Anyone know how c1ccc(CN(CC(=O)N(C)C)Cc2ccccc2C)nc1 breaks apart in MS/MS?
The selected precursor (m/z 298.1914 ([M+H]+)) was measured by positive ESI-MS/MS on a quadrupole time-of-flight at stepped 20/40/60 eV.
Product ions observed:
mz <- c(105.0707, 225.1400, 77.0396, 298.1925, 79.0554, 103.0550, 92.0502, 119.0613, 147.0563, 121.0769)
y <- c(100, 87, 12, 10, 10, 9, 4, 4, 2, 2)
Ion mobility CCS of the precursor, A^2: 166.4
